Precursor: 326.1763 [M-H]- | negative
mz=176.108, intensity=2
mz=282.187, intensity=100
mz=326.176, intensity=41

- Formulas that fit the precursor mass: C20H25NO3 (+0.4 ppm), C13H25N7OS (-1.7 ppm), C17H26FNO4 (-3.1 ppm), C18H22FN5 (-7.2 ppm), C17H29NO3S (-9.9 ppm); 28 CHNOPSFCl formulas within 10 ppm
- Molecular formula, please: C20H25NO3
- Assign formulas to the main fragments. 282.187 C19H24NO-
- What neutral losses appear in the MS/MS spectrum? CO2 (carbon dioxide) to 282.187
- Write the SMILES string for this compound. C1CCCC(C(C)c2ccccc2)N(Cc2cc(C(=O)O)co2)C1
- Instrument: Bruker timsTOF Pro 2
- Which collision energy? 20 eV
- CCS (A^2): 190.2
